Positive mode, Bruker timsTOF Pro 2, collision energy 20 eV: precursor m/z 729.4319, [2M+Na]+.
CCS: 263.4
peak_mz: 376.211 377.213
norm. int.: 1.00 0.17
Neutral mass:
353.2216
MolecularFormula:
C20H27N5O
Ring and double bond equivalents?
10
